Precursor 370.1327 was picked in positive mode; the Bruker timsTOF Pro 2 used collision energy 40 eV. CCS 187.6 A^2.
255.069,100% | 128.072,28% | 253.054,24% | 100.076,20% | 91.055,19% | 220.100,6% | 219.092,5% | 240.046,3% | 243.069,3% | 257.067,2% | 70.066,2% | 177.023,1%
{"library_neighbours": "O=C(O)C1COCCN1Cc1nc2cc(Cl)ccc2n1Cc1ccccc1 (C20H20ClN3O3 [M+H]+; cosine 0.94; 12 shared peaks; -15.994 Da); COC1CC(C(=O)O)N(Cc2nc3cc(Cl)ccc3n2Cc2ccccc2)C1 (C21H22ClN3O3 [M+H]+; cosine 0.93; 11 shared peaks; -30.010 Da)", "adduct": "[M+H]+", "candidate_formulas": "C13H25ClF4NO2P (+1.8 ppm), C20H20ClN3O2 (+2.8 ppm), C17H24ClN3O2S (-6.4 ppm), C21H23NOS2 (+9.0 ppm); 90 CHNOPSFCl formulas within 10 ppm", "formula": "C20H20ClN3O2", "rdbe": "12", "smiles": "O=C(O)C1CCCN1Cc1nc2cc(Cl)ccc2n1Cc1ccccc1"}
